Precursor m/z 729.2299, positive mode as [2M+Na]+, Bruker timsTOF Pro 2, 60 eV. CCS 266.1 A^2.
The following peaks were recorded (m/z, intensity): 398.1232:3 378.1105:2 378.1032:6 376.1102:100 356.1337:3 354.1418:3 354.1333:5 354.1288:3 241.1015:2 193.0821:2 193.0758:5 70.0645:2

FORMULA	C19H19N3O2S
FRAGMENTS	193.0758 C13H9N2+
SMILES	Cc1csc(C2CCCCN2C(=O)c2cc(-c3ccccc3)no2)n1
